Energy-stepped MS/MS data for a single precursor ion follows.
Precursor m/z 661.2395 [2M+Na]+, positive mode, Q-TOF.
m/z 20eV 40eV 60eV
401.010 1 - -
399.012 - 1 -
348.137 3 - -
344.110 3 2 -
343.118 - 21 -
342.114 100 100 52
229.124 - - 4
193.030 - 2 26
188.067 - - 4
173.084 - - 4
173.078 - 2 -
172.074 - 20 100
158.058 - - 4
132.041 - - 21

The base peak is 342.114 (C17H21NNaO3S+) when the collision energy is low and 172.074 (C9H11NNaO+) when it is high.
Which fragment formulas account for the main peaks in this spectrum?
342.114 C17H21NNaO3S+; 193.030 C8H10NaO2S+; 172.074 C9H11NNaO+; 132.041 C6H7NNaO+
Predicted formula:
C17H21NO3S
2D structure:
C1CCCC1(C(=O)NCC#C)S(=O)(=O)c1cc(C)ccc1C
